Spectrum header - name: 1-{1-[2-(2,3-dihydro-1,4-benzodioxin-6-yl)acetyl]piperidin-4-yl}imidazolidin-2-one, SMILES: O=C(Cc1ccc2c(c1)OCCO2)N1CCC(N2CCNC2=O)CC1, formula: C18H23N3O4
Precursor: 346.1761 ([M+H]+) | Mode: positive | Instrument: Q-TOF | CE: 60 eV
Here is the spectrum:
LARGE [over 30%]:
123.0444 [C7H7O2+] / 149.0601 [C9H9O2+]
MEDIUM [5 to 30%]:
77.0391 [C6H5+] / 84.0813 [C5H10N+] / 91.0548 [C7H7+] / 93.0700 [C7H9+] / 105.0342 [C7H5O+] / 121.0654 [C8H9O+] / 125.0713 [C6H9N2O+] / 131.0500 [C9H7O+]
SMALL [up to 5%]:
87.0553 [C3H7N2O+] / 103.0552 [C8H7+]
Collision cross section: 181.4
